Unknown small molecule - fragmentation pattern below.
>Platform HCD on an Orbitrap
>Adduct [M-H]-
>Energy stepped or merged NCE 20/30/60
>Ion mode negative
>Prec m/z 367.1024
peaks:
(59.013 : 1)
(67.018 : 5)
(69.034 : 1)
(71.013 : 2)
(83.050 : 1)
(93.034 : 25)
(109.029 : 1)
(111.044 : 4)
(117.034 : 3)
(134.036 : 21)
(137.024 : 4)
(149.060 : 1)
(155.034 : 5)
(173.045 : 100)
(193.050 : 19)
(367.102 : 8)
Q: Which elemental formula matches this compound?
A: C17H20O9
Q: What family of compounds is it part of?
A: Organooxygen compounds / Alcohols and polyols
Q: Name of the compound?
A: 4-Feruloylquinic acid
Q: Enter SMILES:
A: COc1cc(C=CC(=O)OC2C(O)CC(O)(C(=O)O)CC2O)ccc1O
